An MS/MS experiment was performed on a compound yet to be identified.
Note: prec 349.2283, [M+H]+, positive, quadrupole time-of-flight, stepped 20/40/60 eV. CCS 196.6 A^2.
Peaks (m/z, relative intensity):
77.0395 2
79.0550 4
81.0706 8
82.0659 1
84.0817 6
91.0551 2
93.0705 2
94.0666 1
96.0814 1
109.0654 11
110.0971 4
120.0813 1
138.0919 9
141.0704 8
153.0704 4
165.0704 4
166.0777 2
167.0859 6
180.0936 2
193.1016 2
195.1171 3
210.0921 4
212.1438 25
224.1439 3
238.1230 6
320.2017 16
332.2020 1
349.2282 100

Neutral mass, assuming [M+H]+: 349.2283 - 1.0073 = 348.2210 Da.
A 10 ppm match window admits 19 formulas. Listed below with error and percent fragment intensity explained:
C20H29FN2O2 -0.8 ppm, 48%
C23H28N2O +2.5 ppm, 82%
C13H26F2N8O +3.6 ppm, 65%
Consensus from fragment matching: C23H28N2O (+2.5 ppm error, RDBE 11).
Consistent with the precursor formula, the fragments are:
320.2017 C22H26NO+, loss of CH3N
212.1438 C15H18N+, loss of C8H11NO
141.0704 C11H9+, loss of C12H20N2O
138.0919 C8H12NO+, loss of C15H17N
109.0654 C7H9O+, loss of C16H20N2
84.0817 C5H10N+, loss of C18H19NO; tetrahydropyridinium (piperidine type)
81.0706 C6H9+, loss of C17H20N2O
Structural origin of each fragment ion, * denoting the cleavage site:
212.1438 *N1CCC(c2cccc3ccccc23)CC1
141.0704 *C(*)c1cccc2ccccc12
138.0919 *C(=O)C1CC12CCNCC2
Annotation: C1CNCCC12CC2C(=O)N1CCC(c2cccc3ccccc23)CC1, C23H28N2O
